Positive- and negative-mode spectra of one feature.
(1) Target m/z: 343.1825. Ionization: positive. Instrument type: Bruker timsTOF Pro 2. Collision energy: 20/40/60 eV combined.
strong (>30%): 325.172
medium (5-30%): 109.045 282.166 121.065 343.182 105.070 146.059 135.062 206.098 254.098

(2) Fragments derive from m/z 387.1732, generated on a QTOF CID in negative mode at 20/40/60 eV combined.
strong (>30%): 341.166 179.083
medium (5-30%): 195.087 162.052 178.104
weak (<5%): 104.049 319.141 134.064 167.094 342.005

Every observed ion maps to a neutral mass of 342.1752 from 343.1825 as [M+H]+, 342.1750 from 387.1732 as [M+HCOO]-.
1. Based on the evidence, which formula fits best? C20H23FN2O2
2. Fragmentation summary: from the [M+H]+ precursor, 325.172 C20H22FN2O+, 146.059 C9H8NO+, 135.062 C9H8F+, 121.065 C8H9O+, 109.045 C7H6F+
3. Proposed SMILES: O=C(NCc1cccc(CO)c1)N1CCCC1Cc1ccc(F)cc1
4. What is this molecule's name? 2-[(4-fluorophenyl)methyl]-N-{[3-(hydroxymethyl)phenyl]methyl}pyrrolidine-1-carboxamide
